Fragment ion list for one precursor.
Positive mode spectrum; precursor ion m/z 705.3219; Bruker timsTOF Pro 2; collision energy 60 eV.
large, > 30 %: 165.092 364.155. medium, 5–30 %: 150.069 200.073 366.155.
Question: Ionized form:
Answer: [2M+Na]+
Question: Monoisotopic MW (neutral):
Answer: 341.1661
Question: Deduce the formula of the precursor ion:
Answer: C34H54N2NaO8S2+
Question: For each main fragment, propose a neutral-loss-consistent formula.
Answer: 364.155 C17H27NNaO4S+, 200.073 C7H15NNaO2S+, 165.092 C10H13O2+, 150.069 C9H10O2+
Question: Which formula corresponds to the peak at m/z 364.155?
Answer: C17H27NNaO4S+
Question: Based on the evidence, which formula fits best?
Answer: C17H27NO4S
Question: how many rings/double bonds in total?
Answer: 5
Question: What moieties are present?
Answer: methoxy; sulfonamide; benzene ring
Question: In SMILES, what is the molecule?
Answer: COc1ccc(OC)c(C(C)NS(=O)(=O)CC2CCCCC2)c1
